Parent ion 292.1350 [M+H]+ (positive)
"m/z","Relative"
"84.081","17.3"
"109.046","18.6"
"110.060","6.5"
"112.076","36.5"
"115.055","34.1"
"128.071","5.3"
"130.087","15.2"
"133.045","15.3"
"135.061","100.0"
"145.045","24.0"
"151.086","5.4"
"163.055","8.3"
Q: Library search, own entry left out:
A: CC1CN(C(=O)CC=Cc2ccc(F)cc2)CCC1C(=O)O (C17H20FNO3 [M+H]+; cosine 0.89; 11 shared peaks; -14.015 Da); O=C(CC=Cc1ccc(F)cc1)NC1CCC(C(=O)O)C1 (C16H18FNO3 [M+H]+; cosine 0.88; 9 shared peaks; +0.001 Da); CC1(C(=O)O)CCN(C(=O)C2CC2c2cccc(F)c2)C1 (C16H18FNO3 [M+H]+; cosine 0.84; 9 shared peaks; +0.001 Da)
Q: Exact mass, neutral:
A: 291.1271
Q: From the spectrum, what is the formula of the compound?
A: C16H18FNO3
Q: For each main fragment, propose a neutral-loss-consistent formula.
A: 135.061 C9H8F+, 115.055 C9H7+, 112.076 C6H10NO+
Q: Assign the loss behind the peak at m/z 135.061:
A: C7H11NO3
Q: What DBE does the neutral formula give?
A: 8
Q: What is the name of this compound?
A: 1-[4-(3-fluorophenyl)but-3-enoyl]piperidine-4-carboxylic acid
Q: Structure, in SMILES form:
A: O=C(O)C1CCN(C(=O)CC=Cc2cccc(F)c2)CC1
Q: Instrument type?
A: Bruker timsTOF Pro 2
Q: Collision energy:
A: 40 eV
Q: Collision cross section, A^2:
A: 173.2
